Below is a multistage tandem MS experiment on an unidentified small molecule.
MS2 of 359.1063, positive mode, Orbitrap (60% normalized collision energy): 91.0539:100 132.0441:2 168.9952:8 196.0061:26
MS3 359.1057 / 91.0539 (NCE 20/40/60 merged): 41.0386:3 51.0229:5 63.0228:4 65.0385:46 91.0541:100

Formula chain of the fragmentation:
C18H19N2O4S+, minus C11H12N2O4S gives C7H7+
Q: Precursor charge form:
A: [M+H]+
Q: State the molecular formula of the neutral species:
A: C18H18N2O4S
Q: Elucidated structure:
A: CC(Cc1ccccc1)NC(=O)CN1C(=O)c2ccccc2S1(=O)=O
